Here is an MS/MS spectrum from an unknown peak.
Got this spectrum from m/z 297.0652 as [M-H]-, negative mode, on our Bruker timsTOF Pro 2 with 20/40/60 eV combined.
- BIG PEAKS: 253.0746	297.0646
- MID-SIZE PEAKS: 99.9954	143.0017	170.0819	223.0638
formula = C13H15ClN2O4
smiles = O=C(c1cc(Cl)c[nH]1)N1CC2COCCC2(C(=O)O)C1
